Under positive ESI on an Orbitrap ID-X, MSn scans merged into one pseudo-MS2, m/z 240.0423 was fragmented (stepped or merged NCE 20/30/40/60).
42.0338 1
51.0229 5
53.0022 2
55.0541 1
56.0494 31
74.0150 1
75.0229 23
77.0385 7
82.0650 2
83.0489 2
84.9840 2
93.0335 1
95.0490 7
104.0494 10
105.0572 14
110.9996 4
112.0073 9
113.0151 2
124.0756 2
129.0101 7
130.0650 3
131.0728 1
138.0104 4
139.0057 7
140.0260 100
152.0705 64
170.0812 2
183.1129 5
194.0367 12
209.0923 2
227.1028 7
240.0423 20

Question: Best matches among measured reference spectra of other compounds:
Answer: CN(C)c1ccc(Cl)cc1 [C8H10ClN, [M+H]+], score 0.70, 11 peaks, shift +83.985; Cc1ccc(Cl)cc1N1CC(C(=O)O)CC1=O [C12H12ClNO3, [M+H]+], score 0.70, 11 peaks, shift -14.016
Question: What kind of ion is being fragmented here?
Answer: [M+H]+
Question: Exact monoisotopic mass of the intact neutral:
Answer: 239.0349
Question: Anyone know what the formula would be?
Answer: C11H10ClNO3
Question: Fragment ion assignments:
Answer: 140.0260 C7H7ClN+; 75.0229 C6H3+; 56.0494 C3H6N+
Question: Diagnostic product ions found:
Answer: 77.0385 = phenyl
Question: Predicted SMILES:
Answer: O=C(O)C1CC(=O)N(c2ccc(Cl)cc2)C1
